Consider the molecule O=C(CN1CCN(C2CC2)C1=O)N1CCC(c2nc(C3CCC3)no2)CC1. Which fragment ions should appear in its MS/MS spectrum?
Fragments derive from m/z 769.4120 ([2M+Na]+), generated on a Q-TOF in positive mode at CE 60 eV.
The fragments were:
396.201:999[C19H27N5NaO3+] 342.153:138[C15H21N5NaO3+] 139.088:35[C7H11N2O+]
CCS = 276.0
